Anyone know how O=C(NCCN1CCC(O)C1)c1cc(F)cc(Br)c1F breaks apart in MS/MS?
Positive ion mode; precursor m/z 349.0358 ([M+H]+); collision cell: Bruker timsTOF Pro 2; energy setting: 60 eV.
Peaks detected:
MAJOR [> 30 %] at m/z 190.931 [C6H2BrF2+], 218.926 [C7H2BrF2O+].
MODERATE [5–30 %] at m/z 112.013 [C6H2F2+].
MINOR [≤ 5 %] at m/z 261.967 [C9H7BrF2NO+].
Collision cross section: 170.4
